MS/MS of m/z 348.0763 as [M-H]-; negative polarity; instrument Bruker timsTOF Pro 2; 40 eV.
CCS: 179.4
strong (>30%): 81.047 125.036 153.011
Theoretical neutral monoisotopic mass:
349.0829
What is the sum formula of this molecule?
C16H16ClN3O4
Candidate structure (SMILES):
Cn1ncc(C(=O)O)c1C(=O)N1CCOC(c2ccc(Cl)cc2)C1
Molecule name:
5-[2-(4-chlorophenyl)morpholine-4-carbonyl]-1-methyl-1H-pyrazole-4-carboxylic acid
